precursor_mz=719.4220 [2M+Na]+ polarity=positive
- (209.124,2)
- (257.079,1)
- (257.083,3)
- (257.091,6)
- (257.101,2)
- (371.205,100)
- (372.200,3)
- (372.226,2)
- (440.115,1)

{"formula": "C18H28N4O3", "smiles": "COc1ccccc1CCNC(=O)CNC(=O)NC1CCC(N)CC1", "instrument": "Bruker timsTOF Pro 2", "collision_energy": "40 eV", "ccs": "272.7"}
